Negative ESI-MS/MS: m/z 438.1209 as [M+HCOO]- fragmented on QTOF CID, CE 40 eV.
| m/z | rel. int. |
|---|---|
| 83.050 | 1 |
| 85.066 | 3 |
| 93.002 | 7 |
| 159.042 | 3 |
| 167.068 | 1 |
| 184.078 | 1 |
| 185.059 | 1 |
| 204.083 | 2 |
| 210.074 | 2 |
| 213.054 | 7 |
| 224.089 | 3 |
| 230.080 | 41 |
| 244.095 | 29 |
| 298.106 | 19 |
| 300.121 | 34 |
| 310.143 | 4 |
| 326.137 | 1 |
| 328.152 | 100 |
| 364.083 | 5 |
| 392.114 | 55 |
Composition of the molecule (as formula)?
C17H22F3NO4S
Canonical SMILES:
CC(Cc1cccc(C(F)(F)F)c1)C(=O)NCC1(O)CCS(=O)(=O)CC1
